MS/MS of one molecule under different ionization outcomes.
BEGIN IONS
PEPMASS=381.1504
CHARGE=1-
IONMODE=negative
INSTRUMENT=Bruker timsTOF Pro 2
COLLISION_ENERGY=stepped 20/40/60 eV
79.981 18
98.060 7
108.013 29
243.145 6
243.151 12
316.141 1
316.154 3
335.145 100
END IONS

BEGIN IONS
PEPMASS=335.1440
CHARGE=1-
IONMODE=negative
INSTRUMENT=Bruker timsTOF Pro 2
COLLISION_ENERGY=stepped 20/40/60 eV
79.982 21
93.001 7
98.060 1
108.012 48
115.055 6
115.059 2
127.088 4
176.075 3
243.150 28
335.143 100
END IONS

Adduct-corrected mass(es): 336.1522 from 381.1504 as [M+HCOO]-, 336.1513 from 335.1440 as [M-H]-.
Formula:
C17H24N2O3S
Annotated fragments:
from the [M-H]- precursor, 243.150 C15H19N2O-, 115.055 C9H7-, 108.012 C2H6NO2S-, 93.001 C2H5O2S-, 79.982 H2NO2S-
Predicted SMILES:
CCS(=O)(=O)N1CCC(C(=O)NC2CCc3ccccc32)CC1
